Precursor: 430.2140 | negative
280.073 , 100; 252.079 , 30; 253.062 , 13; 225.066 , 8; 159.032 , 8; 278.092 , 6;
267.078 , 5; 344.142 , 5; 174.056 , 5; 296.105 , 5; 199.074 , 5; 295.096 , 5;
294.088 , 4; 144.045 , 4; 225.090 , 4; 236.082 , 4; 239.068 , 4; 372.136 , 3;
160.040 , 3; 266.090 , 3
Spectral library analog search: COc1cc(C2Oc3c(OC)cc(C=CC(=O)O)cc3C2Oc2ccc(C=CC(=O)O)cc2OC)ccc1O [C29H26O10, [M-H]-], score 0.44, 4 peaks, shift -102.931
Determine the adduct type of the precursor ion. [M-H]-
What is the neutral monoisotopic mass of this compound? 431.2209
Molecular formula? C26H29N3O3
Annotate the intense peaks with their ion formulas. 344.142 C21H18N3O2-, 278.092 C16H12N3O2-, 267.078 C15H11N2O3-, 253.062 C14H9N2O3-, 225.066 C13H9N2O2-
Give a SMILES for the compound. CCCOc1ccc(C=Cc2nc3c(c(=O)[nH]2)CN(Cc2ccccc2)CC3)cc1OC
Instrument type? Bruker timsTOF Pro 2
Energy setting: 60 eV
Collision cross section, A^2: 232.3
